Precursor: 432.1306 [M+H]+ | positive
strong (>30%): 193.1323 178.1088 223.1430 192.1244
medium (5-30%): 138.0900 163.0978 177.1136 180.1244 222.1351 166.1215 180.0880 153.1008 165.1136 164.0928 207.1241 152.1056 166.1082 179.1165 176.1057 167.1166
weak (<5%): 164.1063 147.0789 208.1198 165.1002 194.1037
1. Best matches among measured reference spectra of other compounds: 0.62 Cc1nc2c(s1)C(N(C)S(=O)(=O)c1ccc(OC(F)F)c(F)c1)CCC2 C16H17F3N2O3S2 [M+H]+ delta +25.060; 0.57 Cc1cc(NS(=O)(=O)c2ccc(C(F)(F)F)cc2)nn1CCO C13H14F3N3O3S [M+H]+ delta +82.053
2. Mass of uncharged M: 431.1239
3. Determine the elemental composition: C17H20F3N5O3S
4. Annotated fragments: 193.1323 C9H15N5+; 192.1244 C9H14N5+; 178.1088 C8H12N5+; 163.0978 C8H11N4+; 138.0900 C6H10N4+
5. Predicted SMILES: CN(C)c1nc(N2CCOCC2)ncc1NS(=O)(=O)c1cccc(C(F)(F)F)c1
6. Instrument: Orbitrap ID-X
7. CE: NCE 45%
